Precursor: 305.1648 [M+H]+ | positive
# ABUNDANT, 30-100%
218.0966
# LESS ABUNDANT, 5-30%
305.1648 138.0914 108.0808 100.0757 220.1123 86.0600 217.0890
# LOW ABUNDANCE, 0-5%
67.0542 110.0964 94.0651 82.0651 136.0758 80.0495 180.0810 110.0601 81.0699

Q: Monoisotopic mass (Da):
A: 304.1576
Q: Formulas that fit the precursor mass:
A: C20H20N2O (-0.1 ppm), C10H18F2N8O (+1.2 ppm), C12H24N4O3S (+2.0 ppm), C17H21FN2O2 (-3.9 ppm); 12 CHNOPSFCl formulas within 5 ppm
Q: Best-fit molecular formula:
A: C20H20N2O
Q: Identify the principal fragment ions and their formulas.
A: 220.1123 C16H14N+, 218.0966 C16H12N+, 138.0914 C8H12NO+, 108.0808 C7H10N+, 100.0757 C5H10NO+
Q: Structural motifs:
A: tertiary amine, benzene ring, indole, morpholine, alkyne
Q: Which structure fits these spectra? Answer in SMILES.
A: C(#CCn1c2ccccc2c2ccccc21)CN1CCOCC1
Q: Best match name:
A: 4-(4-carbazol-9-ylbut-2-ynyl)morpholine
Q: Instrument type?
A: Orbitrap ID-X
Q: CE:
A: NCE 30%
